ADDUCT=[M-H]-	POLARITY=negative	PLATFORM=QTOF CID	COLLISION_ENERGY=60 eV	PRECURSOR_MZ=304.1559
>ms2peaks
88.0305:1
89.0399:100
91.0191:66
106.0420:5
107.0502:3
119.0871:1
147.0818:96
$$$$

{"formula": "C17H23NO4", "smiles": "CC(C)N(CCC(=O)O)C(=O)c1cccc2c1OC(C)(C)C2"}
